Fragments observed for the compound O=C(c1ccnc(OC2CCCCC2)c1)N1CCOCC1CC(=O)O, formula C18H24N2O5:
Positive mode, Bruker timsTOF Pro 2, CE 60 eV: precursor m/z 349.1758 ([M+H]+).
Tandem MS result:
m=189.066 i=7
m=145.040 i=11
m=140.035 i=6
m=122.024 i=100
m=94.029 i=77
m=86.060 i=5
m=67.018 i=5
m=66.034 i=15
